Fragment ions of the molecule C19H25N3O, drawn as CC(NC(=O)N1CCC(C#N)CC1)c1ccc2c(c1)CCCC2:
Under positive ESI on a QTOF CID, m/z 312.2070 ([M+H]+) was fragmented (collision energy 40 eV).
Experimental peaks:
m/z 91.0543: 3 (C7H7+)
m/z 94.0652: 2 (C6H8N+)
m/z 115.0546: 2 (C9H7+)
m/z 117.0703: 43 (C9H9+)
m/z 130.0781: 3 (C10H10+)
m/z 131.0860: 18 (C10H11+)
m/z 137.0714: 13 (C7H9N2O+)
m/z 159.1175: 100 (C12H15+)
